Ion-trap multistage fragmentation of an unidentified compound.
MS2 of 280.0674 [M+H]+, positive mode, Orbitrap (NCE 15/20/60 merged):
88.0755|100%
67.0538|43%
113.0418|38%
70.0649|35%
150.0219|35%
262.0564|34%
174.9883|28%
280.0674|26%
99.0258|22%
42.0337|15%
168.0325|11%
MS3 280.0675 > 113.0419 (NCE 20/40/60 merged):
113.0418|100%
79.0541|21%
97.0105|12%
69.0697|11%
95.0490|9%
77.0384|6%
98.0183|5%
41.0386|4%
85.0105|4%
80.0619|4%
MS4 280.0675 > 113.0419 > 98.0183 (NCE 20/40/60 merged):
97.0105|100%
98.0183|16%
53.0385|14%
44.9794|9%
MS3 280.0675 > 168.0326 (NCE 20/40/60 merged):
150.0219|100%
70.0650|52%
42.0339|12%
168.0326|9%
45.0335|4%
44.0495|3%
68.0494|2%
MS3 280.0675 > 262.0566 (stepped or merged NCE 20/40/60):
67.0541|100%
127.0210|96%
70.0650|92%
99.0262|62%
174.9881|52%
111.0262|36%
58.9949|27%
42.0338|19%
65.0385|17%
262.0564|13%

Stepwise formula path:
C10H18NO4S2+ -(C4H9NO4S)-> C6H9S+ -(CH3)-> C5H6S+
C10H18NO4S2+ -(C6H8S)-> C4H10NO4S+
C10H18NO4S2+ -(H2O)-> C10H16NO3S2+
Formula	C10H17NO4S2
Smiles	Cc1cc(S(=O)(=O)N(CCO)CCO)sc1C
